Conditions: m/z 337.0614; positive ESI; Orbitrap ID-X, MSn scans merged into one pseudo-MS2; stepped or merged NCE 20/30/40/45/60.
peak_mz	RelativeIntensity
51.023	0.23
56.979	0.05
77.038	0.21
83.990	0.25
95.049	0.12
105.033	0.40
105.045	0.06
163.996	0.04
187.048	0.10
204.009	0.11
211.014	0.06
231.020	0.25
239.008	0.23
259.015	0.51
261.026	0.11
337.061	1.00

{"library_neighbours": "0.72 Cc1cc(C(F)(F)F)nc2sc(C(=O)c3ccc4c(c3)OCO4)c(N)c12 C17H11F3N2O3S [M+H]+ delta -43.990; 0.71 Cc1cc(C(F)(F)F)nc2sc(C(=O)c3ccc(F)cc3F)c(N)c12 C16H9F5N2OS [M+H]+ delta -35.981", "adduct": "[M+H]+", "formula": "C16H11F3N2OS", "neutral_losses": "C6H6 (benzene) to 259.015", "diagnostic_ions": "105.033 = benzoyl, 77.038 = phenyl", "groups": "ketone, benzene ring, pyridine, thiophene, trifluoromethyl", "smiles": "Cc1cc(C(F)(F)F)nc2sc(C(=O)c3ccccc3)c(N)c12"}
